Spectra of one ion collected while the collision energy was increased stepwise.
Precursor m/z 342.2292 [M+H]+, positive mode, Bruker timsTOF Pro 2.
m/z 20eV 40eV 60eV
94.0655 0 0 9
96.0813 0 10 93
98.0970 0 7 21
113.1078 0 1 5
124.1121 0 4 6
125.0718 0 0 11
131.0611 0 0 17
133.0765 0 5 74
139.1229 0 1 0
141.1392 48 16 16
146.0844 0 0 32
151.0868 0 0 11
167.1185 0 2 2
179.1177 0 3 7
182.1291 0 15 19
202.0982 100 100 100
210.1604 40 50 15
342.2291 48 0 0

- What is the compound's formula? C19H27N5O
- What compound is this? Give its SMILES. Cc1nc2ccccc2n1CCNC(=O)N1CCC2CCC(C1)N2C
